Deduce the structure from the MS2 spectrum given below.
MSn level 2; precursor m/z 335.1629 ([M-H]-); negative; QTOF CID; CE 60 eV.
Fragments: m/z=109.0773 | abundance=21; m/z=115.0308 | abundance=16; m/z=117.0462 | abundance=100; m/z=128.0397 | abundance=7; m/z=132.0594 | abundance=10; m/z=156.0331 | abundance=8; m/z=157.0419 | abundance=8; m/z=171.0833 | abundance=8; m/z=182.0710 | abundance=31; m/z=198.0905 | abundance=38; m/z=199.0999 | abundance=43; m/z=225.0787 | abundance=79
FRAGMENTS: 225.0787 C12H9N4O-; 199.0999 C11H11N4-; 182.0710 C11H8N3-; 117.0462 C7H5N2-; 109.0773 C6H9N2-
FORMULA: C18H20N6O
SMILES: Cc1nn(C)c(C)c1C(=O)Nc1cccc(-c2nc(C3CC3)n[nH]2)c1
